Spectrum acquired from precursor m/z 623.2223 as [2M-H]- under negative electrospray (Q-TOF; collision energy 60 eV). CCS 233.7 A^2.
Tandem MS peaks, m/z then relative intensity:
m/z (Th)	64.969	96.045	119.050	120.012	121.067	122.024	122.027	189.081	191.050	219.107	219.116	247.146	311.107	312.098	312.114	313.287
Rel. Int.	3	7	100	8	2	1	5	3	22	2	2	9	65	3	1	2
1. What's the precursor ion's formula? C28H39N4O8S2-
2. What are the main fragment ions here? 311.107 C14H19N2O4S-; 191.050 C6H11N2O3S-; 119.050 C8H7O-
3. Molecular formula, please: C14H20N2O4S
4. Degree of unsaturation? 6
5. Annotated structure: CC(c1cccc(O)c1)N(C)C(=O)CN1CCCS1(=O)=O
6. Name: 2-(1,1-dioxo-1lambda6,2-thiazolidin-2-yl)-N-[1-(3-hydroxyphenyl)ethyl]-N-methylacetamide
